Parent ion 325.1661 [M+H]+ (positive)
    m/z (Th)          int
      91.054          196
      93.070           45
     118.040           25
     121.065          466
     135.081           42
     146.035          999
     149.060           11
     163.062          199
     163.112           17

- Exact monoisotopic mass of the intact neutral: 324.1586
- Possible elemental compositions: C18H20N4O2 (+0.6 ppm), C13H21ClN8 (+3.2 ppm), C17H25ClN2O2 (-5.0 ppm), C12H25ClN4O4 (+7.4 ppm), C13H26FN2O4P (-8.0 ppm); 33 CHNOPSFCl formulas within 10 ppm
- Formula: C18H20N4O2
- Which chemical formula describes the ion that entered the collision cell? C18H21N4O2+
- Key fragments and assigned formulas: 163.062 C7H7N4O+, 146.035 C7H4N3O+, 121.065 C8H9O+, 93.070 C7H9+, 91.054 C7H7+
- Substructure-indicative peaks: 91.054 = benzyl/tropylium
- Substructure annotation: amide; methoxy; benzene ring; imidazole; pyrimidine
- Connectivity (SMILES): COc1ccccc1CC(C)(C)NC(=O)c1cn2cccnc2n1
- MS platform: Bruker timsTOF Pro 2
- Which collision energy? 40 eV
- Collision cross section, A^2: 178.0
